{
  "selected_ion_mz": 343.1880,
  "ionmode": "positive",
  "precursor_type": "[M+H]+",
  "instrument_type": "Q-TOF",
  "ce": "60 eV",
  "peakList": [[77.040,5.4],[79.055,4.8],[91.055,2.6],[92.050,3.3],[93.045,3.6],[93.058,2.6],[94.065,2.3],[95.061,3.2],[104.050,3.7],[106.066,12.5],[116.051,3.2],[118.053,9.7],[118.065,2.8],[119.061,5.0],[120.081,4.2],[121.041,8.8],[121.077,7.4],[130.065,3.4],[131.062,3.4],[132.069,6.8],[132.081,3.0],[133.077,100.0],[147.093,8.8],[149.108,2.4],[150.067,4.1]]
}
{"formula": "C17H22N6O2", "smiles": "Cc1ccc(C(=O)NCC2CCC(=O)N(C)C2c2cnn(C)c2)nn1"}
